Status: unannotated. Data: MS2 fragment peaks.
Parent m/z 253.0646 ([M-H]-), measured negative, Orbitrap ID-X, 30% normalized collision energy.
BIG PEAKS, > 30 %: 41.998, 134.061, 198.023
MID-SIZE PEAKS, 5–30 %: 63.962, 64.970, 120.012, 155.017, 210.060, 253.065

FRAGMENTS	198.023 C8H8NO3S-, 134.061 C8H8NO-, 41.998 CNO-
DIAGNOSTIC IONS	41.998 = cyanate
FORMULA	C11H14N2O3S
SMILES	Cc1ccc(S(=O)(=O)NC2CC2)cc1C(N)=O
